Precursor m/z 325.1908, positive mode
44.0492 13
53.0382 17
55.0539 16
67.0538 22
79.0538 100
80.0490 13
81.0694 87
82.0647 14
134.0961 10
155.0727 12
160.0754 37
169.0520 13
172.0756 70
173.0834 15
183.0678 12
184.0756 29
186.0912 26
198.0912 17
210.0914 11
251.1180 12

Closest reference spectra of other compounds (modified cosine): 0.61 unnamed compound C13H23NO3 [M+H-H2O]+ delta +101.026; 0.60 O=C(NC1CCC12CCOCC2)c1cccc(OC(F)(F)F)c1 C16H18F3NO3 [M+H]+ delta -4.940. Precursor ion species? [M+H]+. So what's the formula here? C20H24N2O2. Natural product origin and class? Alkaloids > Tryptophan alkaloids. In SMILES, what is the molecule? C=CC1CN2CCC1CC2C(O)c1ccnc2ccc(OC)cc12. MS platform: Orbitrap ID-X. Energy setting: NCE 60.
